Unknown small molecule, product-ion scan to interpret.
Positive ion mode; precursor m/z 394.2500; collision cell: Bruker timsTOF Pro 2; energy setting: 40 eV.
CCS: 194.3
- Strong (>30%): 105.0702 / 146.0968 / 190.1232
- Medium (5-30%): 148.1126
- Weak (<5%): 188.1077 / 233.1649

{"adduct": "[M+H]+", "formula": "C24H31N3O2", "smiles": "CC(NCc1ccccc1CN1CCOCC1)C(=O)N1CCCc2ccccc21"}
